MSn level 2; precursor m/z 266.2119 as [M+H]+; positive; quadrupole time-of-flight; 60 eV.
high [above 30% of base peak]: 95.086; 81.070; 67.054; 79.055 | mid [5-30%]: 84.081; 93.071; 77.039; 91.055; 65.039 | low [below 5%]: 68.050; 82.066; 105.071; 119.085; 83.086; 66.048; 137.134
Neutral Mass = 265.2042
Formula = C16H27NO2
Smiles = C1CC2CCCCC2CC1C(=O)N1CC(C)C(O)C1
